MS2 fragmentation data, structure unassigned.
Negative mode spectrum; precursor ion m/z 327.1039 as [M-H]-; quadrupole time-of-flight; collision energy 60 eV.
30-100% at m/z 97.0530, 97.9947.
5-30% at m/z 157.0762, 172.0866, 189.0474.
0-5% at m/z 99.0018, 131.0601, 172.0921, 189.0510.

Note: [M-H]- assumed; M = 327.1039 + 1.0073 = 328.1112 Da.
65 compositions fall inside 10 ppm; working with C15H16N6OS (+1.7 ppm; RDBE 11).
Taking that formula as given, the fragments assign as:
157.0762 C10H9N2-, loss of C5H6N4OS
97.9947 C3H2N2S-, loss of C12H13N4O
97.0530 C3H5N4-, loss of C12H10N2OS
Formula C15H16N6OS - structure Cc1ccccc1-n1ccnc1SCC(=O)NCc1c[nH]nn1.
